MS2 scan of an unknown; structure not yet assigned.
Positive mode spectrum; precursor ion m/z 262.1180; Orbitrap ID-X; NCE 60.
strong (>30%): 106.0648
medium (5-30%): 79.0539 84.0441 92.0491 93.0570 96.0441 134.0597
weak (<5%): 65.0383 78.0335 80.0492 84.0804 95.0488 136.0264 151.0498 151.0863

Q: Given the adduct [M+H]+, what is the neutral mass? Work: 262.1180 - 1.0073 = 261.1107 Da.
Mass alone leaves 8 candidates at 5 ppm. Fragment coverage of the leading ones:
C8H16ClN7O +0.9 ppm, 90%
C7H16N7O2P +1.6 ppm, 100%
C13H15N3O3 -2.4 ppm, 100%
Candidate C13H15N3O3 preferred (-2.4 ppm, RDBE 8); candidates such as C7H16N7O2P achieve the same coverage only with more heteroatom kinds.
Product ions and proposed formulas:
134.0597 C8H8NO+, loss of C5H8N2O2
106.0648 C7H8N+, loss of C6H8N2O3
96.0441 C5H6NO+, loss of C8H10N2O2
93.0570 C6H7N+, loss of C7H9N2O3
92.0491 C6H6N+, loss of C7H10N2O3
84.0441 C4H6NO+, loss of C9H10N2O2
Fragments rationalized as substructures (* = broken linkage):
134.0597 *C(=O)CCc1cccnc1
106.0648 *CCc1cccnc1
93.0570 *Cc1cccnc1
92.0491 *Cc1cccnc1
The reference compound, O=C1CCC(NC(=O)CCc2cccnc2)C(=O)N1, has the formula C13H15N3O3.
